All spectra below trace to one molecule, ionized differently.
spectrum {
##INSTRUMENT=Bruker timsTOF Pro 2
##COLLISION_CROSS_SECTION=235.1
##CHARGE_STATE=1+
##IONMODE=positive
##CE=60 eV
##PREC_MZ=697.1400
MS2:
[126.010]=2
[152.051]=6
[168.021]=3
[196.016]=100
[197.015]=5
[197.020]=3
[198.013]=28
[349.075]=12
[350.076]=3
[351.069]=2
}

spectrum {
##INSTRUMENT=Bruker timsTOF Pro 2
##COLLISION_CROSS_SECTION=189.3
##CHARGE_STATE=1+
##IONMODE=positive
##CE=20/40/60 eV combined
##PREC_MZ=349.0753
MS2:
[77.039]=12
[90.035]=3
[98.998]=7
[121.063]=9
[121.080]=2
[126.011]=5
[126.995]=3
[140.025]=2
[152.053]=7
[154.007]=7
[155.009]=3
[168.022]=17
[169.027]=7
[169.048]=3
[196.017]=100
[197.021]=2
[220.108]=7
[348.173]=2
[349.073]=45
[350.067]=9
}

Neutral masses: 348.0664 from 697.1400 as [2M+H]+; 348.0680 from 349.0753 as [M+H]+.
1. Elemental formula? C17H14ClFN2O3
2. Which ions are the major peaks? from the [M+H]+ precursor, 121.063 C8H9O+
3. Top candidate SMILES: CC(=O)Nc1ccc(Cl)c(C(=O)N2CCOc3ccc(F)cc32)c1
